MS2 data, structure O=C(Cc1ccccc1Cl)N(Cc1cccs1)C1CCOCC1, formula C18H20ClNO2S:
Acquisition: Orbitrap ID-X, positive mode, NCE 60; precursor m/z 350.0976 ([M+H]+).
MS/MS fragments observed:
46.065[3]; 70.065[9] C4H8N+; 97.010[100] C5H5S+; 114.091[2] C6H12NO+; 125.015[3] C7H6Cl+; 230.118[6] C14H16NO2+
